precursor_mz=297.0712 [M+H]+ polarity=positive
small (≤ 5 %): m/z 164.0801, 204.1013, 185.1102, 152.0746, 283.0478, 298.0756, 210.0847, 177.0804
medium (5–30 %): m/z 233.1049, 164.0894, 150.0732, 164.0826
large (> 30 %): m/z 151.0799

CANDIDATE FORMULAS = C10H14F2N2O4S (-1.0 ppm), C13H13FN2O3S (+2.8 ppm), C8H14ClFN6OS (+5.7 ppm); 60 CHNOPSFCl formulas within 10 ppm
FORMULA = C13H13FN2O3S
FRAGMENTS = 151.0799 C9H10FN+
GROUPS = aniline nitrogen; sulfonamide; benzene ring; aryl fluoride
SMILES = O=S(=O)(Cc1ccon1)N1CCCc2ccc(F)cc21
INSTRUMENT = Bruker timsTOF Pro 2
COLLISION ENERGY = 20 eV
CCS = 156.9
